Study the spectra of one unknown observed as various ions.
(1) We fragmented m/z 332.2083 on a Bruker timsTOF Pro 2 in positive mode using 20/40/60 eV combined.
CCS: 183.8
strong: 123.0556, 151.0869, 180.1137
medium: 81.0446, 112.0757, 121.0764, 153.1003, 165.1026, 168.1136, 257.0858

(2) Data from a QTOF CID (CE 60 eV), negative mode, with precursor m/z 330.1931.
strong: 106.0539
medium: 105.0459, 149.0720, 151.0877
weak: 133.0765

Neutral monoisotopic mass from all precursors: 331.2010 from 332.2083 as [M+H]+; 331.2004 from 330.1931 as [M-H]-.
Molecular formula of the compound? C17H25N5O2
Major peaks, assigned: from the [M-H]- precursor, 151.0877 C8H11N2O-; 149.0720 C8H9N2O-; 106.0539 C6H6N2-; 105.0459 C6H5N2-
Compound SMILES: CCn1nc(C)c(C(=O)NCC2CCCOC2c2cn[nH]c2)c1C
